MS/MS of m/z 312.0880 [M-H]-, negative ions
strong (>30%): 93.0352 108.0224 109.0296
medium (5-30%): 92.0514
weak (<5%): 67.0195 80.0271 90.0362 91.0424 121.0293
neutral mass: 313.0950
candidate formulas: C17H15NO5 (+0.8 ppm), C12H18F3NO3S (-2.1 ppm), C10H13ClFN9 (-4.4 ppm); 51 CHNOPSFCl formulas within 10 ppm
formula: C17H15NO5
precursor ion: C17H14NO5-
fragments: 109.0296 C6H5O2-; 108.0224 C6H4O2-; 93.0352 C6H5O-
smiles: CC1Oc2ccccc2OC1C(=O)Nc1cccc(C(=O)O)c1
instrument: Bruker timsTOF Pro 2
collision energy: 60 eV
ccs: 175.8
